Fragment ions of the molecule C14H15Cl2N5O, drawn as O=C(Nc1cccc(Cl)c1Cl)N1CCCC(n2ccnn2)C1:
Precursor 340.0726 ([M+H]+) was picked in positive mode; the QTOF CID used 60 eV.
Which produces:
65.040 <2> 67.055 <3> 68.050 <6> 80.050 <9> 82.066 <9> 83.037 <3> 84.082 <100> 85.041 <3> 92.050 <2> 93.058 <3> 95.025 <9> 95.061 <5> 97.040 <61> 123.056 <37> 123.994 <5> 125.002 <2> 132.961 <16> 159.972 <17>
